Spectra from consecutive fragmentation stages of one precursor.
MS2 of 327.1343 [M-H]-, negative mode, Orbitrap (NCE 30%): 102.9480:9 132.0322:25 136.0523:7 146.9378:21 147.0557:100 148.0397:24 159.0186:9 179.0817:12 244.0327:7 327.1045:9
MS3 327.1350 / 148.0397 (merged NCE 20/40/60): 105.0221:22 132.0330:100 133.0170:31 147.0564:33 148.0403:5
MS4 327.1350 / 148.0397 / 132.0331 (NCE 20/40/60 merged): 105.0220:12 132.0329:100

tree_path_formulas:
C18H19N2O4-, minus C10H13NO2 gives C8H6NO2-
Molecular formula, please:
C18H20N2O4
Suggested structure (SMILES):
c1(C=NNC(=O)Cc2ccc(OC)cc2)cccc(OC)c1OC
